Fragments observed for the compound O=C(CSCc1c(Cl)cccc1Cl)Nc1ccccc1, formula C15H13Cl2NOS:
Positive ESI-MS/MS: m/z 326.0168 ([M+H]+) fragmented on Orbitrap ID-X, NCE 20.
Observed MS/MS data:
94.0649:100[C6H8N+] 158.9760:41[C7H5Cl2+] 204.9638:23[C8H7Cl2S+] 252.0338:3 326.0163:7[C15H14Cl2NOS+]
